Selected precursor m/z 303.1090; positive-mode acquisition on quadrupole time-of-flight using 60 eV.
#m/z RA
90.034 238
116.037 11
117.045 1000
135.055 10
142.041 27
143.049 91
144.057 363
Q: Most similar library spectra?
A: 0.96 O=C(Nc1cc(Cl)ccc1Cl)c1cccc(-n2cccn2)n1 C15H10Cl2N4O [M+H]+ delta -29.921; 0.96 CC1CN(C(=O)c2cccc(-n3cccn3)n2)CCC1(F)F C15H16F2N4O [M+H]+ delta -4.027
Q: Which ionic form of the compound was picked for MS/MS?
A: [M+H]+
Q: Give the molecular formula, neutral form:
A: C14H14N4O4
Q: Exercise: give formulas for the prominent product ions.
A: 144.057 C8H6N3+, 117.045 C7H5N2+, 90.034 C6H4N+
Q: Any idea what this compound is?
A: 4-[6-(1H-pyrazol-1-yl)pyridine-2-carbonyl]morpholine-2-carboxylic acid
Q: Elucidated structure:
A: O=C(O)C1CN(C(=O)c2cccc(-n3cccn3)n2)CCO1
